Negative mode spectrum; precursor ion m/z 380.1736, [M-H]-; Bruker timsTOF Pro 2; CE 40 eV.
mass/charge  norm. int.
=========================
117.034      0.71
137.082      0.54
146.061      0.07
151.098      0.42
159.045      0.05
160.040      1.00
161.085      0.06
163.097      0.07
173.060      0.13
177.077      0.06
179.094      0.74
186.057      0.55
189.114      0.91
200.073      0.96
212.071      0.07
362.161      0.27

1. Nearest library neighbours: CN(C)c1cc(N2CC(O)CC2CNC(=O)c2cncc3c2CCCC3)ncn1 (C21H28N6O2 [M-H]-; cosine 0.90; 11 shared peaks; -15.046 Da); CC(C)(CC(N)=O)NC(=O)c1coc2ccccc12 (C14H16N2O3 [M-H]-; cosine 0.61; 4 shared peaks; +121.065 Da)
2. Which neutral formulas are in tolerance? C9H26ClF2N9O3 (-1.7 ppm), C20H23N5O3 (+2.1 ppm), C17H33ClNO4P (-7.1 ppm), C20H28FNO3S (+9.1 ppm), C14H28FN5O4S (-9.8 ppm); 60 CHNOPSFCl formulas within 10 ppm
3. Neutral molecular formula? C20H23N5O3
4. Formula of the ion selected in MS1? C20H22N5O3-
5. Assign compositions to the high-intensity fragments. 200.073 C12H10NO2-; 189.114 C10H13N4-; 186.057 C11H8NO2-; 179.094 C8H11N4O-; 160.040 C9H6NO2-; 151.098 C7H11N4-; 137.082 C6H9N4-; 117.034 C8H5O-
6. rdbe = 12
7. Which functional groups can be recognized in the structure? amide; alcohol; benzene ring; pyrrolidine; furan; pyrimidine
8. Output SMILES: CN(C)c1cc(N2CC(O)CC2CNC(=O)c2ccc3ccoc3c2)ncn1
